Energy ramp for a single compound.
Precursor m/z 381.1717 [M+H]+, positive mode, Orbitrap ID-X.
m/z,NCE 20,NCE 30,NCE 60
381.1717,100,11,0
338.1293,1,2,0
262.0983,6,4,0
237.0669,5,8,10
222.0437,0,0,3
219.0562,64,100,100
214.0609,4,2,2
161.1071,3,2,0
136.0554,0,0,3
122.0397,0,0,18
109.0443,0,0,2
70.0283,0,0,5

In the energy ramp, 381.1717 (C21H22FN4O2+) starts as the base peak and 219.0562 (C11H8FN2O2+) ends as it.
1. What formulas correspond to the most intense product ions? 219.0562 C11H8FN2O2+
2. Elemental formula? C21H21FN4O2
3. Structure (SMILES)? COc1cn(-c2ccc(F)cc2)nc1C(=O)N1CCN(c2ccccc2)CC1
